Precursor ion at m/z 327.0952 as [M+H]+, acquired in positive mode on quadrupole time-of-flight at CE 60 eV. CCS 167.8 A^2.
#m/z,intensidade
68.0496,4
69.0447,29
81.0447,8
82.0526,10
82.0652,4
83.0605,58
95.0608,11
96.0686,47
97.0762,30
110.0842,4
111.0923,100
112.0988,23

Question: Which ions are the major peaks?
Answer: 111.0923 C6H11N2+; 97.0762 C5H9N2+; 96.0686 C5H8N2+; 95.0608 C5H7N2+; 83.0605 C4H7N2+; 82.0526 C4H6N2+; 81.0447 C4H5N2+; 69.0447 C3H5N2+
Question: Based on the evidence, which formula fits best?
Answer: C13H18N4O2S2
Question: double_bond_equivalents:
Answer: 7
Question: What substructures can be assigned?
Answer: tertiary amine, sulfonamide, piperazine, thiophene, imidazole
Question: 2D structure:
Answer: c1ccc(S(=O)(=O)N2CCN(CC)C(c3ncc[nH]3)C2)s1
